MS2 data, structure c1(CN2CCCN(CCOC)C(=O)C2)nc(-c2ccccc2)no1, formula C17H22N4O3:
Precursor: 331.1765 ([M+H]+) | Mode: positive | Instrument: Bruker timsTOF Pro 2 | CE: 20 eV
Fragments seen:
102.0920  0.09 C5H12NO+
114.0920  0.18 C6H12NO+
157.1343  1.00 C8H17N2O+
185.1291  0.80 C9H17N2O2+
202.0984  0.07 C11H12N3O+
216.1137  0.05 C12H14N3O+
299.1510  0.09 C16H19N4O2+
303.1823  0.05 C16H23N4O2+
331.1769  0.09 C17H23N4O3+
CCS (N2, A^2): 175.7
